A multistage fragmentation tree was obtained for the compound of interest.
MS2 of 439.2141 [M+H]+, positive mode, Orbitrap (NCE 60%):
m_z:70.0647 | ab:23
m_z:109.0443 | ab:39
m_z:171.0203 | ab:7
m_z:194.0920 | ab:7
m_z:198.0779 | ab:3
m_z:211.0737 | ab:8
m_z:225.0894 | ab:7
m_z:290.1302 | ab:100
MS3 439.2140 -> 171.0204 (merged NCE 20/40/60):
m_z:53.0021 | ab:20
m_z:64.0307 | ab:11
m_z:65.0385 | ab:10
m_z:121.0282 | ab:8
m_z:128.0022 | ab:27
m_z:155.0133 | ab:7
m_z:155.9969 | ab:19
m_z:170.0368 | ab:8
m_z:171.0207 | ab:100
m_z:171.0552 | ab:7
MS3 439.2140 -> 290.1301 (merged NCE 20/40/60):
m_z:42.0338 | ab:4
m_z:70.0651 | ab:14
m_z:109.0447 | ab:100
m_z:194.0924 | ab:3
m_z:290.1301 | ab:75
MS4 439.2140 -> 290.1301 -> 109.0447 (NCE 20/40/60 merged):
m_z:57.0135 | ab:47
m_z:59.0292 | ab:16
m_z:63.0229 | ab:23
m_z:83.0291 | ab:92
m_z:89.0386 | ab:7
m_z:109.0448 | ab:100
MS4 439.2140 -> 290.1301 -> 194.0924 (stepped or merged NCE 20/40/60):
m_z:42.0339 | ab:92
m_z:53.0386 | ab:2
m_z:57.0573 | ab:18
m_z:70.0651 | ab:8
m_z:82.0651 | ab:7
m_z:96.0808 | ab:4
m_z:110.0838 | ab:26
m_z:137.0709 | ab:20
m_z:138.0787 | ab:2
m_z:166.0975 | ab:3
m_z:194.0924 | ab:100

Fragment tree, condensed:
C24H28FN4O3+ -(C9H11NO)-> C15H17FN3O2+ -(C8H11N3O2)-> C7H6F+
C24H28FN4O3+ -(C9H11NO)-> C15H17FN3O2+ -(C6H5F)-> C9H12N3O2+
FORMULA: C24H27FN4O3
SMILES: O=C(CN1CCC2(CC1)NC(=O)N(Cc1ccc(F)cc1)C2=O)NCCc1ccccc1
